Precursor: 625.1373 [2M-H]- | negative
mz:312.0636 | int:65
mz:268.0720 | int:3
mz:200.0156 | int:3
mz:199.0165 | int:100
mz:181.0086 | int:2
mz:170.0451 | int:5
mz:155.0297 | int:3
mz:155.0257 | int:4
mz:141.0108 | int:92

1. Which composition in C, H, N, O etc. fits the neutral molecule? C14H16ClNO5
2. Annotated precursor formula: C28H31Cl2N2O10-
3. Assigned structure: Cc1cc(OCC(=O)N2CCOCC2C(=O)O)ccc1Cl
4. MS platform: Bruker timsTOF Pro 2
5. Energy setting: 40 eV
6. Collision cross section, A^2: 237.3
